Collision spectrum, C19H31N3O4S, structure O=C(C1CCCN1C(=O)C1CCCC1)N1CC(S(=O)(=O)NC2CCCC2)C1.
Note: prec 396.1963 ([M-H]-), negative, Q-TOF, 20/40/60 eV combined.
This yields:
Tall (> 30 %):
236.1767 332.2337 396.1952 [C19H30N3O4S-]
Medium (5–30 %):
148.0430 [C5H10NO2S-]
CCS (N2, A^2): 212.8
